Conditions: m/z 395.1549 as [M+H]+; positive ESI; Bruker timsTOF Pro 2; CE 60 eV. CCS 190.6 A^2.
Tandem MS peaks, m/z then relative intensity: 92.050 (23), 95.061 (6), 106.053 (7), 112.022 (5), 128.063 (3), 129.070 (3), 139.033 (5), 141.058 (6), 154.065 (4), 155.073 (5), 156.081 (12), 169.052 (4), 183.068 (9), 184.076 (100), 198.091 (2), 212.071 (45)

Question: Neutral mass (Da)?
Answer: 394.1463
Question: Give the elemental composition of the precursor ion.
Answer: C21H23N4O2S+
Question: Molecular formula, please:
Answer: C21H22N4O2S
Question: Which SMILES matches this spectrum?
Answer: Cc1ccc(Oc2ccc(C(=O)N3CCSCC3c3cnn(C)c3)cc2)nc1
Question: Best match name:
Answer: 3-(1-methyl-1H-pyrazol-4-yl)-4-{4-[(5-methylpyridin-2-yl)oxy]benzoyl}thiomorpholine
